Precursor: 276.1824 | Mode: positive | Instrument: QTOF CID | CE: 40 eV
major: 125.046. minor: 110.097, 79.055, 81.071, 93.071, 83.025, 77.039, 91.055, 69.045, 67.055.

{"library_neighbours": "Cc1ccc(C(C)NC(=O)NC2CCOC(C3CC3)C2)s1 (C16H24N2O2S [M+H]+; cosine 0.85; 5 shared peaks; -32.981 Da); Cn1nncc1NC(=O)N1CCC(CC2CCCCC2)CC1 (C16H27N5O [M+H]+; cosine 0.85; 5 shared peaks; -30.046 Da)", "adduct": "[M+H]+", "candidate_formulas": "C14H21N5O (+1.9 ppm), C11H22FN5O2 (-2.3 ppm), C12H26N3O2P (-4.1 ppm), C13H26ClN3O (-4.8 ppm), C13H25NO5 (+6.7 ppm); 7 CHNOPSFCl formulas within 10 ppm", "formula": "C14H21N5O", "rdbe": "7", "smiles": "Cn1nncc1NC(=O)N1CC(C2CC2)CC1C1CC1"}
